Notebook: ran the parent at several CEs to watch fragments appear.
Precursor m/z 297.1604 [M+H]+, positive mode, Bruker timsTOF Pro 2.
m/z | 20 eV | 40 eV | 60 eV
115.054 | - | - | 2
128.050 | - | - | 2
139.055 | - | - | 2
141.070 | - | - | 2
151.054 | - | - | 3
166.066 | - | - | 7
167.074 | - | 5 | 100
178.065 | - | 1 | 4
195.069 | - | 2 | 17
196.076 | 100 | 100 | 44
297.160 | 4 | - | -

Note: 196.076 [C13H10NO+] is the top peak at low CE, replaced by 167.074 [C12H9N+] once the energy is high.
Give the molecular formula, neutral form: C18H20N2O2. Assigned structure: c1cccc(Nc2ccccc2)c1C(=O)NCC1CCCO1.
